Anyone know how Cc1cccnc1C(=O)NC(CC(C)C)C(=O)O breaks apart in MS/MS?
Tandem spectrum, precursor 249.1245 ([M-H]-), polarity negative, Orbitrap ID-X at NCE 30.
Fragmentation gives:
major [above 30% of base peak]: [92.050 [C6H6N-] 205.135 [C12H17N2O-]]
moderate [5-30%]: [82.066 [C5H8N-] 177.140 [C11H17N2-] 249.125 [C13H17N2O3-]]
minor [below 5%]: [119.061 [C7H7N2-]]
